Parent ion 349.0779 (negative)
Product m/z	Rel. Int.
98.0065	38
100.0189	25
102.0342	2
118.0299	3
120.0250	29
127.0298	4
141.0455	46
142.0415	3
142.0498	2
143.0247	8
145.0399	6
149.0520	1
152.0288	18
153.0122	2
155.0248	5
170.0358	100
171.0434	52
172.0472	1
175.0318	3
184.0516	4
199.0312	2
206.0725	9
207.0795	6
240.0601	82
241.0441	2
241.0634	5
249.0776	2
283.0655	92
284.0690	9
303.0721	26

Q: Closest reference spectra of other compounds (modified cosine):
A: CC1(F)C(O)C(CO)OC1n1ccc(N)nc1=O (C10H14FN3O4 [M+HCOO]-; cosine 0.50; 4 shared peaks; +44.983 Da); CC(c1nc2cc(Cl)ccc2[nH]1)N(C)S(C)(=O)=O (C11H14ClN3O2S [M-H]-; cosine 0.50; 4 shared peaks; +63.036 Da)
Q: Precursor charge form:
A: [M+HCOO]-
Q: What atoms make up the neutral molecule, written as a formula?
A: C14H13FN4OS
Q: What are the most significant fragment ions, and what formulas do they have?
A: 283.0655 C14H11N4OS-; 240.0601 C13H10N3S-; 170.0358 C9H4N3O-
Q: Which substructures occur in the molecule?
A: nitrile; urea; benzene ring; thiazole; aryl fluoride
Q: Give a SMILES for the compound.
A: Cc1csc(CNC(=O)NCc2ccc(C#N)cc2F)n1
Q: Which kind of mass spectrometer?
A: Bruker timsTOF Pro 2
Q: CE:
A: 20/40/60 eV combined
Q: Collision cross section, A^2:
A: 254.3
